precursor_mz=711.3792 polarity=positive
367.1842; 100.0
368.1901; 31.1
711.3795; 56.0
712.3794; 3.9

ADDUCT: [2M+Na]+
FORMULA: C17H24N6O2
INSTRUMENT: Bruker timsTOF Pro 2
COLLISION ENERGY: 20 eV
CCS: 276.5
